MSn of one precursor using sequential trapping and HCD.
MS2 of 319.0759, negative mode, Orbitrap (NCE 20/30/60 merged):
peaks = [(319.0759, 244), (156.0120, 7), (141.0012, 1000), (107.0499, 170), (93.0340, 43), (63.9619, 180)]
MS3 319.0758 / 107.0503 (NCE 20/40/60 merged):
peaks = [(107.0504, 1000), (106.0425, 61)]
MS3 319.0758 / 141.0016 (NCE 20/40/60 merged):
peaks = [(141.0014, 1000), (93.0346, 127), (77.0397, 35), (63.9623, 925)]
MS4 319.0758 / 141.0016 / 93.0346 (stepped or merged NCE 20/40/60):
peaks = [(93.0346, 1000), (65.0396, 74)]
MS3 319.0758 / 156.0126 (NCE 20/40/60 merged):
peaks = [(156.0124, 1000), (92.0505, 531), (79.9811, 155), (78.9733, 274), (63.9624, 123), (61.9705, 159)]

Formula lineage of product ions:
C15H15N2O4S-, minus C8H8N2O3S gives C7H7O-
C15H15N2O4S-, minus C9H10N2O2 gives C6H5O2S-, minus OS gives C6H5O-
C15H15N2O4S-, minus C9H9NO2 gives C6H6NO2S-
{"adduct": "[M-H]-", "formula": "C15H16N2O4S", "smiles": "Cc1ccccc1OCC(=O)NNS(=O)(=O)c1ccccc1"}
